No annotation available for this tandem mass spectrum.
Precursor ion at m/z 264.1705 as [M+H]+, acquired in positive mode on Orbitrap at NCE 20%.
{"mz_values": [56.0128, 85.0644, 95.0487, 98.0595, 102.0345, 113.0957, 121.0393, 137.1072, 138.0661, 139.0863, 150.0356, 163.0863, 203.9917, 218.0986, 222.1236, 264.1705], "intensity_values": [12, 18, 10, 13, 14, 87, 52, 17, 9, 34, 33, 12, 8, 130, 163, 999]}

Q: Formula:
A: C14H21N3O2
Q: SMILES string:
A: CC1(NC(=O)c2ccc(NC(C)C)nc2)CCOC1
